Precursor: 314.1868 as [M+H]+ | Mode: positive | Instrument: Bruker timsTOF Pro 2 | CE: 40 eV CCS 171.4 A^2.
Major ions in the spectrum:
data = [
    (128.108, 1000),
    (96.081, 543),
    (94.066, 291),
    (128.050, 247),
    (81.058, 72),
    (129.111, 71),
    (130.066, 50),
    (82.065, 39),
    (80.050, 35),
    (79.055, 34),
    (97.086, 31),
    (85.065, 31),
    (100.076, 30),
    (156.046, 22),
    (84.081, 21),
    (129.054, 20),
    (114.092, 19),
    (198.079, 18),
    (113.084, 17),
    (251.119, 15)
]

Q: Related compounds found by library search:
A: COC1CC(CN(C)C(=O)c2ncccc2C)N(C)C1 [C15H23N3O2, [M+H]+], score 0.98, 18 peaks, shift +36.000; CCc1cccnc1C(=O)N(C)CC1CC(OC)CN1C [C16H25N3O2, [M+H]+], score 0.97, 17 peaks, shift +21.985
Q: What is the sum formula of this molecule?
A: C18H23N3O2
Q: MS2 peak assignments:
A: 130.066 C9H8N+; 128.108 C7H14NO+; 128.050 C9H6N+; 96.081 C6H10N+; 94.066 C6H8N+; 82.065 C5H8N+; 81.058 C5H7N+; 80.050 C5H6N+
Q: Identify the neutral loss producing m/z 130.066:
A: C9H16N2O2
Q: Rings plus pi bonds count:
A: 9
Q: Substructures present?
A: amide, methoxy, tertiary amine, benzene ring, pyridine, pyrrolidine
Q: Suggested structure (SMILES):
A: COC1CC(CN(C)C(=O)c2nccc3ccccc23)N(C)C1
